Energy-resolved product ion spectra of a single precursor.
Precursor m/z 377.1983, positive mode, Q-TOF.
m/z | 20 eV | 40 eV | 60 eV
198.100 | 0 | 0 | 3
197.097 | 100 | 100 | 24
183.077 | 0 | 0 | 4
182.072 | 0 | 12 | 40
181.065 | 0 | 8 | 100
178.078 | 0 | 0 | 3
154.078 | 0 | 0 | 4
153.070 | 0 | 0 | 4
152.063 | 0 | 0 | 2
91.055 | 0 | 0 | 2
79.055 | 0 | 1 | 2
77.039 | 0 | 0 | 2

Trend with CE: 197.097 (C14H13O+) dominant early, 181.065 (C13H9O+) dominant late.
Precursor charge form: [M+H]+
Write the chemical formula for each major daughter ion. 197.097 C14H13O+, 181.065 C13H9O+
Predicted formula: C22H24N4O2
Structure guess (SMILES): COc1ccccc1-c1ccc(CNC2CCN(c3cnn(C)c3)C2=O)cc1
Can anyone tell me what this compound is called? 3-[({2'-methoxy-[1,1'-biphenyl]-4-yl}methyl)amino]-1-(1-methyl-1H-pyrazol-4-yl)pyrrolidin-2-one
